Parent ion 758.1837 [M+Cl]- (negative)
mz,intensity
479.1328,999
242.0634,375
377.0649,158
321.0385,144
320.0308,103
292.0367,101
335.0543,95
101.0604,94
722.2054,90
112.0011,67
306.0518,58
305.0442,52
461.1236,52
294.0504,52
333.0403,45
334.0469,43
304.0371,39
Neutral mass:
723.2139
Determine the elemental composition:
C34H36F3NO13
Which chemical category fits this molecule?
Phenylpropanoids and polyketides / Anthracyclines
Name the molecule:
Valrubicin
Structure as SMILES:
CCCCC(=O)OCC(=O)C1(O)Cc2c(O)c3c(c(O)c2C(OC2CC(NC(=O)C(F)(F)F)C(O)C(C)O2)C1)C(=O)c1c(OC)cccc1C3=O
Which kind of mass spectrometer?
Orbitrap ID-X
Which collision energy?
merged NCE 15/20/60
